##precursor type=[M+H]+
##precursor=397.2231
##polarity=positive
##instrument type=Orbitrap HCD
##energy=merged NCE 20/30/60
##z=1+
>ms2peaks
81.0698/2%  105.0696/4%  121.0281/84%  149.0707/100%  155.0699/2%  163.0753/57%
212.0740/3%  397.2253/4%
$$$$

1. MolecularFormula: C22H28N4O3
2. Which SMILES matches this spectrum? CC(C)Oc1ccc(C(=O)N2CCN(C(=O)c3cnn4c3CCCC4)CC2)cc1
